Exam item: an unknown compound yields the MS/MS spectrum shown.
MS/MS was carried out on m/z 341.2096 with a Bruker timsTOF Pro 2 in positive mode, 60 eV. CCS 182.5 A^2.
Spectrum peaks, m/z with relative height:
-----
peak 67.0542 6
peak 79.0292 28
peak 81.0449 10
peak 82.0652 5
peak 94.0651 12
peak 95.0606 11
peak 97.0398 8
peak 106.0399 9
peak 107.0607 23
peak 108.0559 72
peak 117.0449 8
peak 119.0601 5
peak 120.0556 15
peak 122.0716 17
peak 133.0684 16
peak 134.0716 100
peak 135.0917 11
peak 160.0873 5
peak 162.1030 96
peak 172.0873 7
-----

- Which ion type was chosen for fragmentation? [M+H]+
- Determine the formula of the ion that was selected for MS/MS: C18H25N6O+
- Annotation, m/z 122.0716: C6H8N3+
- Best-fit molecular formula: C18H24N6O
- Top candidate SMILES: Cn1cc(C2CCCN2C(=O)C2CCCN(c3cnccn3)C2)cn1
- Assigned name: 2-{3-[2-(1-methyl-1H-pyrazol-4-yl)pyrrolidine-1-carbonyl]piperidin-1-yl}pyrazine
